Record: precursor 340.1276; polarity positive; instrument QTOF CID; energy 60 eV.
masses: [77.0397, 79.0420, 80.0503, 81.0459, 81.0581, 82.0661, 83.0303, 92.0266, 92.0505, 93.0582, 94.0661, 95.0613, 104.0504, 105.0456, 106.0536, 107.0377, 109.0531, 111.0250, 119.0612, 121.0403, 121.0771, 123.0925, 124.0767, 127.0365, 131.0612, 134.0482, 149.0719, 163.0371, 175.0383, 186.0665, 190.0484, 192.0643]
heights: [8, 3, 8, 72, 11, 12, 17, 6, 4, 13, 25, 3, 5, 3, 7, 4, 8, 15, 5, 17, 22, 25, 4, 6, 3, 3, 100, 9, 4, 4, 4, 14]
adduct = [M+H]+
formula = C16H16F3N3O2
smiles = O=C(Nc1cccc(OCC(F)(F)F)c1)c1cnn2c1CCCC2
